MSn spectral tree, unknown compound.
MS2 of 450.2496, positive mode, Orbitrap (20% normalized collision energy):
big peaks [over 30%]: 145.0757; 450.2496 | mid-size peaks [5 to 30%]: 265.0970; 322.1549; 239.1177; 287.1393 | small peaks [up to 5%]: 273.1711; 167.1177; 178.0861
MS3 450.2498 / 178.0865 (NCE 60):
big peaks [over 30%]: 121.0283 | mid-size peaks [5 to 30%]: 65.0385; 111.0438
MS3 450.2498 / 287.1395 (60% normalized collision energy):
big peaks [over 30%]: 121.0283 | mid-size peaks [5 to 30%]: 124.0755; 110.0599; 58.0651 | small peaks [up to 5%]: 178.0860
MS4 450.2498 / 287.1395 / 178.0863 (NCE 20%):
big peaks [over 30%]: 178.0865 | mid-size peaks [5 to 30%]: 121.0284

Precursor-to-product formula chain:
C25H32N5O3+, minus C15H20N4O gives C10H12NO2+
C25H32N5O3+, minus C9H13N3 gives C16H19N2O3+, minus C6H7NO gives C10H12NO2+
How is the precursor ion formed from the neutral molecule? [M+H]+. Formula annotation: C25H31N5O3. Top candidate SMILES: Cc1ccc2nc(COc3ccccc3C(=O)NCCCN3CCCC(C(N)=O)C3)cn2c1.
